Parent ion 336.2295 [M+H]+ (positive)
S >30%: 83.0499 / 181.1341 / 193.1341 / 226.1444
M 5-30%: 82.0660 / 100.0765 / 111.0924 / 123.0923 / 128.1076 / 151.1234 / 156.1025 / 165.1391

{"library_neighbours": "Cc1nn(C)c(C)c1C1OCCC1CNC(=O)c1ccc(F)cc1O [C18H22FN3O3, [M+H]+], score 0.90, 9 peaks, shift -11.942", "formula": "C18H29N3O3", "smiles": "C1CC(CNC(=O)C2(O)CCCCC2)C(c2c(C)nn(C)c2C)O1", "instrument": "Bruker timsTOF Pro 2", "collision_energy": "20/40/60 eV combined", "ccs": "181.8"}
